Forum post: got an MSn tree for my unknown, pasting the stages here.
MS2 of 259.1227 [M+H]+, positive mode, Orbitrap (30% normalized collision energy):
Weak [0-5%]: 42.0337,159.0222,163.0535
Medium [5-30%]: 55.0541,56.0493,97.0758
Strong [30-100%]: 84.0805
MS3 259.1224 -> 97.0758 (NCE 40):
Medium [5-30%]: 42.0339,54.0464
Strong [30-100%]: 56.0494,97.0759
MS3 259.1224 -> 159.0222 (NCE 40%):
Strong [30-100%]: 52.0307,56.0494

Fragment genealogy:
C10H19N4O2S+ -(C5H10N2O2S)-> C5H9N2+
C10H19N4O2S+ -(C5H12N2)-> C5H7N2O2S+
FORMULA	C10H18N4O2S
SMILES	Cc1c(S(=O)(=O)NC2CCNCC2)cnn1C
